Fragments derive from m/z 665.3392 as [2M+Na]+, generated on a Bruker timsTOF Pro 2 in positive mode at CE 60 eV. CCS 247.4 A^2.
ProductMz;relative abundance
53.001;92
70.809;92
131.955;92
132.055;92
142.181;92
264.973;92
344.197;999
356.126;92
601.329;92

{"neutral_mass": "321.1752", "fragments": "132.055 C7H9NaO+; 53.001 C3HO+", "formula": "C15H25F2NO4", "groups": "amide; alcohol; methoxy; morpholine", "smiles": "COCC1CN(C(=O)C(F)(F)C2(O)CCCC2)CC(C)(C)O1"}
